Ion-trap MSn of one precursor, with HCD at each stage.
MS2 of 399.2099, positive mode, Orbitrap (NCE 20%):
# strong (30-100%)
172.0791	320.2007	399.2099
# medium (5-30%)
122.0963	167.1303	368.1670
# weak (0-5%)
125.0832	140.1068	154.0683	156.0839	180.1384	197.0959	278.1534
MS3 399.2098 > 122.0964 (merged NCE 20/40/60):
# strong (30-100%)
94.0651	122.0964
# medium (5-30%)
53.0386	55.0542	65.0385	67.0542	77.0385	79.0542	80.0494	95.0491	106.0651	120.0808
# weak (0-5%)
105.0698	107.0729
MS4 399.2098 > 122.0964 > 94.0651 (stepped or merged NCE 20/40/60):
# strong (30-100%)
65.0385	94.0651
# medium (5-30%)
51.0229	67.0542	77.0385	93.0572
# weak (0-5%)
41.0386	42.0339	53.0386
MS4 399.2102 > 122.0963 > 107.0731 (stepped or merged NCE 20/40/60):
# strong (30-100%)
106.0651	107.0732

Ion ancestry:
C23H31N2O2S+ -(C15H19NO2S)-> C8H12N+ -(C2H4)-> C6H8N+
C23H31N2O2S+ -(C15H19NO2S)-> C8H12N+ -(CH3)-> C7H9N+
- Which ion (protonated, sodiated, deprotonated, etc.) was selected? [M+H]+
- Molecular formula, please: C23H30N2O2S
- Give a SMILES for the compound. CN=S1(=O)CCCC2(CCCN2C(=O)CCCc2ccc3ccccc3c2)C1
